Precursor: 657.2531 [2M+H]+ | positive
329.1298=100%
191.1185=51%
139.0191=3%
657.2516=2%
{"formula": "C18H17FN2O3", "fragments": "329.1298 C18H18FN2O3+, 139.0191 C7H4FO2+", "groups": "amide, phenol, benzene ring, pyridine, piperidine, aryl fluoride", "smiles": "O=C(c1ccc(F)cc1O)N1CC2CC(C1)c1cccc(=O)n1C2", "name": "(1R,9S)-11-(4-fluoro-2-hydroxybenzoyl)-7,11-diazatricyclo[7.3.1.0,2,7]trideca-2,4-dien-6-one", "instrument": "Bruker timsTOF Pro 2", "collision_energy": "stepped 20/40/60 eV", "ccs": "233.0"}
